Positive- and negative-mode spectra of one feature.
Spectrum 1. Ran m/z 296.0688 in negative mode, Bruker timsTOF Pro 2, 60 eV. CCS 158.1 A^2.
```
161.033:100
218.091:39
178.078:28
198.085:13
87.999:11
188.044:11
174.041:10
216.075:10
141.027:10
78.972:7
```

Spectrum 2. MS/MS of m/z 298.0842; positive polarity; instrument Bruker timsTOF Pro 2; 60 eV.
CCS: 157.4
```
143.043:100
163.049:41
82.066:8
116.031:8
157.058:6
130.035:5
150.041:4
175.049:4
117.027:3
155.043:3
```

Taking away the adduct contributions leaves 297.0761 from 296.0688 as [M-H]-; 297.0769 from 298.0842 as [M+H]+.
Write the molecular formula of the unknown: C10H14F3N3O2S. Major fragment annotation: from the [M-H]- precursor, 218.091 C9H11F3N3-, 198.085 C9H10F2N3-, 188.044 C7H5F3N3-, 178.078 C9H9FN3-, 161.033 C6H4F3N2-. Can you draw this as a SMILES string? CS(=O)(=O)N1CCC(c2ncc(C(F)(F)F)[nH]2)CC1.
